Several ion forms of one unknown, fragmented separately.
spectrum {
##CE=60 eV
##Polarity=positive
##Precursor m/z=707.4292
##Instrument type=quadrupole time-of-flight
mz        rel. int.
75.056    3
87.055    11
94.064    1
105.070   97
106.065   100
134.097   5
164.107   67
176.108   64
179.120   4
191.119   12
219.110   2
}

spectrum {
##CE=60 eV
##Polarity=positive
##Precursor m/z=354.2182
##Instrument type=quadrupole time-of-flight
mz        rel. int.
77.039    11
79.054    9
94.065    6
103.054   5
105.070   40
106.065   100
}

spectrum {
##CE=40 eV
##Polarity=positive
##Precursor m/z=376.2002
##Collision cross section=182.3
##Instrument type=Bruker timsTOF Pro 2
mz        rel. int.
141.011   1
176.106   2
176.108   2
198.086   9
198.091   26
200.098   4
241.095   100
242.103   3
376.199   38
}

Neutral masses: 353.2110 from 707.4292 as [2M+H]+; 353.2109 from 354.2182 as [M+H]+; 353.2110 from 376.2002 as [M+Na]+.
Q: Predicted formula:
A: C21H27N3O2
Q: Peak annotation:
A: from the [2M+H]+ precursor, 191.119 C11H15N2O+; 176.108 C11H14NO+; 164.107 C10H14NO+; 106.065 C7H8N+; 105.070 C8H9+
Q: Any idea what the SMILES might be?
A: c1ccccc1C(C)N(C)C(=O)NCc1ccc(NC(=O)C(C)C)cc1
Q: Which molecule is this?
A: 2-methyl-N-[4-({[methyl(1-phenylethyl)carbamoyl]amino}methyl)phenyl]propanamide
